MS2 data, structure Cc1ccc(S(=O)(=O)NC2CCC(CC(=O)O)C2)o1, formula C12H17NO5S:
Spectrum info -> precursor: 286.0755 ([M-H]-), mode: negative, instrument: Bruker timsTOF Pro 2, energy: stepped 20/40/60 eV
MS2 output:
ProductMz	relative abundance	ion
77.9659	75	NO2S-
81.0350	60	C5H5O-
125.0602	30	C7H9O2-
141.0793	88	C7H11NO2-
142.0869	224	C7H12NO2-
160.0072	425	C5H6NO3S-
161.0514	28	C6H11NO2S-
242.0864	193	C11H16NO3S-
268.0654	120	C12H14NO4S-
286.0757	1000	C12H16NO5S-
